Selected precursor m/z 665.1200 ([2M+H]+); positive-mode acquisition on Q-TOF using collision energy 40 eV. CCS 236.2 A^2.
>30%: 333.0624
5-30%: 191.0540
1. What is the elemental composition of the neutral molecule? C12H11F3N4O2S
2. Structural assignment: O=S(=O)(c1ccccc1)N1CCn2c(nnc2C(F)(F)F)C1
